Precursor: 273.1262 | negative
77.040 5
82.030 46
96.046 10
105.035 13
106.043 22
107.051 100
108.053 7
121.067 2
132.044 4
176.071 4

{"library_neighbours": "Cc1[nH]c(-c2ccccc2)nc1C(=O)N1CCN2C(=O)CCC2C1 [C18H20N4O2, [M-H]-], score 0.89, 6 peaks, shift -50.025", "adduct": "[M-H]-", "candidate_formulas": "C14H23ClO3 (-0.3 ppm), C9H20F2N2O5 (-2.0 ppm), C13H15FN6 (-2.7 ppm), C15H18N2O3 (+6.3 ppm), C12H19F5O (-7.8 ppm); 19 CHNOPSFCl formulas within 10 ppm", "formula": "C15H18N2O3", "groups": "amide, lactam, phenol, benzene ring, piperazine", "smiles": "Oc1ccc(C)cc1C(=O)N1CCN2C(=O)CCC2C1", "instrument": "Bruker timsTOF Pro 2", "collision_energy": "60 eV", "ccs": "167.0"}
